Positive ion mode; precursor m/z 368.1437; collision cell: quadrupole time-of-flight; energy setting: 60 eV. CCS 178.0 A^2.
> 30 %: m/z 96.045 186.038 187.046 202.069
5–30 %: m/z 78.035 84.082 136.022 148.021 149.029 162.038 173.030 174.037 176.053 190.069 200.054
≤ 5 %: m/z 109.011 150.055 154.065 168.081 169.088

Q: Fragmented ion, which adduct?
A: [M+H]+
Q: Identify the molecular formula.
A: C20H21N3O2S
Q: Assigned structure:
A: O=C(CCn1ccccc1=O)N1CCCC(c2nc3ccccc3s2)C1
Q: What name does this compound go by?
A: 1-{3-[3-(1,3-benzothiazol-2-yl)piperidin-1-yl]-3-oxopropyl}-1,2-dihydropyridin-2-one
